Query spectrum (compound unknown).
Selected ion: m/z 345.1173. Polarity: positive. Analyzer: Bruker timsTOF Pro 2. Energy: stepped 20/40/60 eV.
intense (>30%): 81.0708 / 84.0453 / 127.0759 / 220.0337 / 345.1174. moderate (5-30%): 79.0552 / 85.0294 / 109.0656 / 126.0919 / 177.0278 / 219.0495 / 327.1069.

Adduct [M+H]+ -> M = 345.1173 - 1.0073 = 344.1100 Da
82 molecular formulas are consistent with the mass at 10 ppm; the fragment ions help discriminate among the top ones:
C14H15F3N4O3 +1.2 ppm, 100%
C12H12N10O3 +1.9 ppm, 100%
C11H16F4N4O4 -2.2 ppm, 100%
C10H17N8O4P -2.9 ppm, 100%
Candidates C14H15F3N4O3 and C12H12N10O3 explain the spectrum equally; C14H15F3N4O3 is correct (+1.2 ppm, RDBE 8).
Reading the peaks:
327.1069 C14H14F3N4O2+, loss of water (H2O)
219.0495 C7H6F3N4O+, loss of C7H10O2
177.0278 C6H4F3N2O+, loss of C8H12N2O2
81.0708 C6H9+, loss of C8H7F3N4O3
The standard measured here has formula C14H15F3N4O3 and structure FC(F)(F)COc1cnc(-c2noc(CCC3CCCO3)n2)cn1.
